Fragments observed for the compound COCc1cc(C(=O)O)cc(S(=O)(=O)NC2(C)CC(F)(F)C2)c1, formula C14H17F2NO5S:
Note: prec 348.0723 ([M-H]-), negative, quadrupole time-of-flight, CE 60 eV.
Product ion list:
# LARGE, over 30%
80.051
# MEDIUM, 5 to 30%
200.040 / 121.066 [C8H9O-] / 82.961
# SMALL, up to 5%
185.026 / 137.059 [C8H9O2-] / 136.076 / 96.046
